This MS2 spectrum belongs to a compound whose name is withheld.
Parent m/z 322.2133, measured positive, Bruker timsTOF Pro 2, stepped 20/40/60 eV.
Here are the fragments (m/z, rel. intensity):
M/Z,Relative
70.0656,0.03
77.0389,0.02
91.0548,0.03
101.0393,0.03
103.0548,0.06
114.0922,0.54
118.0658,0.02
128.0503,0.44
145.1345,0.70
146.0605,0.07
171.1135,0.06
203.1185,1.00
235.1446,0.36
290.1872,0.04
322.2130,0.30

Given [M+H]+, one obtains M = 322.2133 - 1.0073 = 321.2060 Da.
Searched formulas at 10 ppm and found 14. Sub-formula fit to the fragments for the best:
C10H27N9OS +0.3 ppm, 51%
C17H27N3O3 +2.4 ppm, 87%
C12H28ClN7O +5.1 ppm, 51%
C11H28N7O2P +5.6 ppm, 80%
C10H24FN9O2 +7.2 ppm, 80%
Top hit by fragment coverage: C17H27N3O3 [+2.4 ppm, RDBE 6]
Identify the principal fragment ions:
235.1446 C13H19N2O2+, loss of morpholine (C4H9NO)
203.1185 C12H15N2O+, loss of C5H13NO2
145.1345 C7H17N2O+, loss of C10H11NO2
128.0503 C9H6N+, loss of C8H22N2O3
114.0922 C6H12NO+, loss of C11H16N2O2
Hit: 1-(2-methoxy-2-phenylethyl)-3-methyl-3-[2-(morpholin-4-yl)ethyl]urea, C17H27N3O3, COC(CNC(=O)N(C)CCN1CCOCC1)c1ccccc1
